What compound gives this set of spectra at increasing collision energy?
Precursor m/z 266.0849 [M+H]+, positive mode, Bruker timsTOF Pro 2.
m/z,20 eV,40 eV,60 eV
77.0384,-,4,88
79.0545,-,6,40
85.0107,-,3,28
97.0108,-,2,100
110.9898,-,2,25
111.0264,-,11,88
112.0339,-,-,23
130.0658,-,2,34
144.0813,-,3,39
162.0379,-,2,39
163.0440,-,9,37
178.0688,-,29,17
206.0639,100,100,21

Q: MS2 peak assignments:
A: 206.0639 C11H12NOS+; 178.0688 C10H12NS+; 162.0379 C9H8NS+
Q: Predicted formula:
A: C13H15NO3S
Q: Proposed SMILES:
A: COC(=O)C(C)(C)c1nc(-c2ccco2)sc1C
